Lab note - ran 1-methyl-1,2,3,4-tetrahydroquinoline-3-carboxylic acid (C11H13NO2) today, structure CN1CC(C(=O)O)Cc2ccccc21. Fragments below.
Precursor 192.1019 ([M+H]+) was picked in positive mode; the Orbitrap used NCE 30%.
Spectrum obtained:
x 118.0651, ab 4
x 120.0808, ab 5
x 131.0730, ab 6
x 146.0964, ab 100
x 174.0914, ab 13
x 177.0786, ab 5
x 192.1018, ab 9
